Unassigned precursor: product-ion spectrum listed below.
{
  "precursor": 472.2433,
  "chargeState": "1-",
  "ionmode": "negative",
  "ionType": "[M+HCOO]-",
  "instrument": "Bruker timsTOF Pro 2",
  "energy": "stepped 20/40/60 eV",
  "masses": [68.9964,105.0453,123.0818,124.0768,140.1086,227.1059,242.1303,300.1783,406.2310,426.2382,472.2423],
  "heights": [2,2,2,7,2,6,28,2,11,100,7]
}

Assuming [M+HCOO]-, subtracting the adduct gives 472.2433 - 44.9982 = 427.2451 Da for the neutral.
Taking C22H32F3N3O2 from the 67 candidates at 10 ppm (+1.0 ppm error, RDBE 7).
Explained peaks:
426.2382 C22H31F3N3O2-, loss of formic acid from the adduct (CH2O2)
406.2310 C22H30F2N3O2-, loss of CH3FO2
242.1303 C14H16N3O-, loss of C9H17F3O3
124.0768 C7H10NO-, loss of C16H23F3N2O3
Hence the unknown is C(F)(F)(F)C(NC(=O)C1CCC(NC(=O)CC2CCCCC2)CC1)c1ccn(C)c1, corresponding to C22H32F3N3O2.
